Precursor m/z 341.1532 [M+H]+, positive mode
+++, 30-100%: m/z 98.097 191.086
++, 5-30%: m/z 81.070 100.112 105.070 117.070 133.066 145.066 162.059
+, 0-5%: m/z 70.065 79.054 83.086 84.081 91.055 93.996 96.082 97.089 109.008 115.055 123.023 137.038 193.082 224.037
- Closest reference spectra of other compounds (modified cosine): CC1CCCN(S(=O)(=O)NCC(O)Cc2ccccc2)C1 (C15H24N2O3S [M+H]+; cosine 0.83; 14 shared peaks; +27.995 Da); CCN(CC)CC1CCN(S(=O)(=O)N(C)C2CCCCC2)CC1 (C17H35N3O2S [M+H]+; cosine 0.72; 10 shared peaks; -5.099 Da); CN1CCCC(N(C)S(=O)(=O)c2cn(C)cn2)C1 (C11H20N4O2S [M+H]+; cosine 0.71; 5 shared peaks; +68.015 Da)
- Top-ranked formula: C16H24N2O4S
- Top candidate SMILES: CC1CCCCN1S(=O)(=O)NCC(Cc1ccccc1)C(=O)O
- MS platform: Bruker timsTOF Pro 2
- Collision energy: 40 eV
- Collision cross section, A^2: 169.4
